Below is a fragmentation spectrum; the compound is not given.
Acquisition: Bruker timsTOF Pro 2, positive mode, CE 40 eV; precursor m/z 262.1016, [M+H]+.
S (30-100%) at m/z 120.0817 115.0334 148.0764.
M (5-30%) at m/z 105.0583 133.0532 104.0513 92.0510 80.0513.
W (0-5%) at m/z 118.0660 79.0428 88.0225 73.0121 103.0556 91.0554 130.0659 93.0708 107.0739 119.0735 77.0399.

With [M+H]+ as the ion type, we get M = 262.1016 - 1.0073 = 261.0943.
Filtering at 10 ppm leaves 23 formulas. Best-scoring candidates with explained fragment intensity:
C10H16FN3O2S -1.5 ppm, 100%
C13H15N3OS +2.8 ppm, 100%
C7H17F2N3O3S -5.9 ppm, 99%
C5H11F4N7O -6.9 ppm, 98%
Tie-break: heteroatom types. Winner C13H15N3OS (+2.8 ppm, RDBE 8); runner-up C10H16FN3O2S needs more element kinds.
My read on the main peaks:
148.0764 C9H10NO+, loss of C4H6N2S
133.0532 C8H7NO+, loss of C5H9N2S
120.0817 C8H10N+, loss of C5H6N2OS
115.0334 C4H7N2S+, loss of C9H9NO
105.0583 C7H7N+, loss of C6H9N2OS
Output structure C(C)(CC(=O)Nc1nc(C)cs1)c1ccncc1, formula C13H15N3OS.
